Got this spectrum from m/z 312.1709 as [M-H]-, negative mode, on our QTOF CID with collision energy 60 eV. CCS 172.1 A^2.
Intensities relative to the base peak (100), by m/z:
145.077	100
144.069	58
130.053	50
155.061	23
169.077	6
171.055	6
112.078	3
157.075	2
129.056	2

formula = C18H23N3O2
smiles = Cc1cc2cc(NC(=O)CCNC(=O)C3CCCC3)ccc2[nH]1
